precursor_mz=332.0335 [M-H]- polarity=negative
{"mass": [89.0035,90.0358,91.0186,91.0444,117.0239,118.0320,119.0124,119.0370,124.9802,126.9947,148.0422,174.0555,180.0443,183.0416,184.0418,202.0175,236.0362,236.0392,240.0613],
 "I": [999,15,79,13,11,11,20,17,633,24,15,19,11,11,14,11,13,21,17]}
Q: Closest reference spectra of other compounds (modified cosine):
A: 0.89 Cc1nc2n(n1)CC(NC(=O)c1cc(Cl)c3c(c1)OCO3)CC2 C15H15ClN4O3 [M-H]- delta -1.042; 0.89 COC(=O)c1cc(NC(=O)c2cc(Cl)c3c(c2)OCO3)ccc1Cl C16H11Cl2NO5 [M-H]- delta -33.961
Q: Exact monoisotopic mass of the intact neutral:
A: 333.0404
Q: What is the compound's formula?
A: C16H12ClNO5
Q: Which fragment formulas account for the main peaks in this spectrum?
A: 124.9802 C6H2ClO-; 91.0186 C6H3O-; 89.0035 C6HO-
Q: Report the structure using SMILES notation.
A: COC(=O)c1cccc(NC(=O)c2cc(Cl)c3c(c2)OCO3)c1
Q: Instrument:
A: Bruker timsTOF Pro 2
Q: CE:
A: 60 eV
Q: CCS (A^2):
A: 179.4
